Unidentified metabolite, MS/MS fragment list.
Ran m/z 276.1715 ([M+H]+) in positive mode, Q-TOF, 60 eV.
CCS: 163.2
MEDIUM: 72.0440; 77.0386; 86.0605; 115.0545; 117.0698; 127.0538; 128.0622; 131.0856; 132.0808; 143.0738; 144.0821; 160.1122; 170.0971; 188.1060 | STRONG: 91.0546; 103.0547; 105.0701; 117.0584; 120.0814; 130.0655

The [M+H]+ assignment implies a neutral mass of 276.1715 - 1.0073 = 275.1642 Da.
Got 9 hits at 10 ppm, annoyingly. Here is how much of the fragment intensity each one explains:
C8H21N9S +0.6 ppm, 46%
C12H22FN3O3 -1.1 ppm, 16%
C15H21N3O2 +3.1 ppm, 100%
C8H18FN9O +8.7 ppm, 93%
Formula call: C15H21N3O2 | +3.1 ppm | RDBE 7
My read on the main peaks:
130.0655 C9H8N+, loss of C6H14N2O2
120.0814 C8H10N+, loss of C7H12N2O2
105.0701 C8H9+, loss of C7H13N3O2
103.0547 C8H7+, loss of C7H15N3O2
91.0546 C7H7+, loss of C8H15N3O2; benzyl/tropylium
Substructure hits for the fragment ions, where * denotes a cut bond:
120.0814 *CC(N*)c1ccccc1
105.0701 *CC(*)c1ccccc1
103.0547 *CC(*)c1ccccc1
91.0546 *C(*)c1ccccc1
Note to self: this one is CN(C)C(=O)NC(CN1CCCC1=O)c1ccccc1, C15H21N3O2.
Other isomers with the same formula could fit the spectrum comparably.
